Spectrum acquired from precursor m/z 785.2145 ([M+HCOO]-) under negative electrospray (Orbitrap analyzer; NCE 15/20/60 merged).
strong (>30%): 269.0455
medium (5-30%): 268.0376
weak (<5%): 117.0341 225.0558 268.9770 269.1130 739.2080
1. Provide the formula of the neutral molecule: C33H40O19
2. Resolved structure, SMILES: CC1OC(OC2C(Oc3cc(O)c4c(=O)cc(-c5ccc(O)cc5)oc4c3)OC(COC3OC(CO)C(O)C(O)C3O)C(O)C2O)C(O)C(O)C1O
